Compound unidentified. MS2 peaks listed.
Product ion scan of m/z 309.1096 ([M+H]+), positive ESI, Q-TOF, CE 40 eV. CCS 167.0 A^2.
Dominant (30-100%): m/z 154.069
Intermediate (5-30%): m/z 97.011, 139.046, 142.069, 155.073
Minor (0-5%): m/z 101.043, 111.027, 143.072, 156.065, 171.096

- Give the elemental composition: C15H20N2OS2
- Substructures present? amide, thiophene, thiazole
- Translate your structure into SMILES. CCc1nc(CCNC(=O)CCc2ccsc2)sc1C
- What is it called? N-[2-(4-ethyl-5-methyl-1,3-thiazol-2-yl)ethyl]-3-(thiophen-3-yl)propanamide
